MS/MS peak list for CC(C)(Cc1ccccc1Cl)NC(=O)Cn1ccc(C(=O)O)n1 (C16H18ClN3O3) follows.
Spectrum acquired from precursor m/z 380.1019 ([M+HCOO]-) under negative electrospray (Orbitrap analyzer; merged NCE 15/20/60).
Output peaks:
(41.998, 6) [CNO-]
(67.030, 3) [C3H3N2-]
(107.025, 3) [C5H3N2O-]
(124.051, 25) [C5H6N3O-]
(125.016, 11) [C7H6Cl-]
(164.082, 8) [C8H10N3O-]
(290.106, 19) [C15H17ClN3O-]
(334.096, 100) [C16H17ClN3O3-]
